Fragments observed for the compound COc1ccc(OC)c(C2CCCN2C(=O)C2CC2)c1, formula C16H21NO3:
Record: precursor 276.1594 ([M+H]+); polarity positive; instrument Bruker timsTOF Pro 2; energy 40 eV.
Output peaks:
HIGH: 70.0653 [C4H8N+] 191.1075 [C12H15O2+] 121.0656 [C8H9O+] 160.0883 [C11H12O+] 161.0603 [C10H9O2+] 69.0335 [C4H5O+] 176.0836 [C11H12O2+] | MID: 137.0602 [C8H9O2+]
Collision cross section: 162.1
